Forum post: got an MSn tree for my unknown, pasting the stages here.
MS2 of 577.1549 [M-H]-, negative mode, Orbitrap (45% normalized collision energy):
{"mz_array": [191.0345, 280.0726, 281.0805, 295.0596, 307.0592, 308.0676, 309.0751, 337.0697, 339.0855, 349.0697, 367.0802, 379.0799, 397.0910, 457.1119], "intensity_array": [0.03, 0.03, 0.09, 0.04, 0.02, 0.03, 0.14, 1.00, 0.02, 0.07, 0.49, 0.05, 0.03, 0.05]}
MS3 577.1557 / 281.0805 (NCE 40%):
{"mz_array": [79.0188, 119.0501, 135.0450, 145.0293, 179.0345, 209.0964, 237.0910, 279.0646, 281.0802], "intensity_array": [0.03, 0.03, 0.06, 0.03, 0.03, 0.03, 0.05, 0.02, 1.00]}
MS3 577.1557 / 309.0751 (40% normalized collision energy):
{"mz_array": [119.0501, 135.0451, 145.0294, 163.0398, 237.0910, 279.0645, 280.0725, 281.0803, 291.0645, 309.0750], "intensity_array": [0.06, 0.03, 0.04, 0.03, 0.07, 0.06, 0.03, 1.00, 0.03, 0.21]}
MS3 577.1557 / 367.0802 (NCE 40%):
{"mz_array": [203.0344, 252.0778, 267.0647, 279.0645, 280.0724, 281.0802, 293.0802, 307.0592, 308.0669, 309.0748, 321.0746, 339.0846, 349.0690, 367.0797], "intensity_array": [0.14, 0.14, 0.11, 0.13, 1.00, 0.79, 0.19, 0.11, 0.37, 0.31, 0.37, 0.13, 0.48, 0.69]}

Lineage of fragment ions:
C27H29O14-, minus C10H16O10 gives C17H13O4-
C27H29O14-, minus C9H16O9 gives C18H13O5-
C27H29O14-, minus C7H14O7 gives C20H15O7-
1. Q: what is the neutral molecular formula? C27H30O14
2. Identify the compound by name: chrisin-6,8-C-glycoside
3. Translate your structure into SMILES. O=c1cc(-c2ccccc2)oc2c(C3OC(CO)C(O)C(O)C3O)c(O)c(C3OC(CO)C(O)C(O)C3O)c(O)c12
4. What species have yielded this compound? Passiflora quadrangularis, Lychnophora ericoides
